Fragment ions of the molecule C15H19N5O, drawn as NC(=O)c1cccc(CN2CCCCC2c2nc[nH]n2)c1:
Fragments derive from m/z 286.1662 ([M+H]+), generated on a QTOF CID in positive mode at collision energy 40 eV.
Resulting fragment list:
(106.0655, 0.070)
(134.0606, 1.000)
(217.1342, 0.322)
